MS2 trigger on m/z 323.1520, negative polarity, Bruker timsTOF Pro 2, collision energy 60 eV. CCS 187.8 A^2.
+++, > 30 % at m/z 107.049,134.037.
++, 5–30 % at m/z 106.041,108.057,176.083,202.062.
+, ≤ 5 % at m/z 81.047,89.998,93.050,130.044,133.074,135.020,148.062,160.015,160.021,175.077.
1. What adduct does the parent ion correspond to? [M-H]-
2. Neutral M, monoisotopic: 324.1586
3. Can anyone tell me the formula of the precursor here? C18H19N4O2-
4. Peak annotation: 202.062 C10H8N3O2-; 176.083 C9H10N3O-; 134.037 C6H4N3O-; 108.057 C5H6N3-; 106.041 C5H4N3-
5. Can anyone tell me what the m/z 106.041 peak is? C5H4N3-
6. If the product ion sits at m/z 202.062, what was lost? C8H11N
7. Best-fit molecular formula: C18H20N4O2
8. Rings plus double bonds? 11
9. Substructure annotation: amide, primary amine, benzene ring, pyridine
10. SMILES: Cc1ccccc1C(N)C(=O)Nc1ccc(NC(=O)C2CC2)nc1
